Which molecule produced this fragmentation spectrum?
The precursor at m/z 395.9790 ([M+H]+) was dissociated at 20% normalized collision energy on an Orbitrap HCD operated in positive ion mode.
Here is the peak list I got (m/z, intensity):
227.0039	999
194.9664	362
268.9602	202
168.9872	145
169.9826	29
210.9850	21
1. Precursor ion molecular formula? C16H12Cl2N3OS2+
2. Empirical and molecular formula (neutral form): C16H11Cl2N3OS2
3. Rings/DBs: 12
4. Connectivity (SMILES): C(=S)(NNC(=O)c1sc2ccccc2c1Cl)Nc1ccc(Cl)cc1
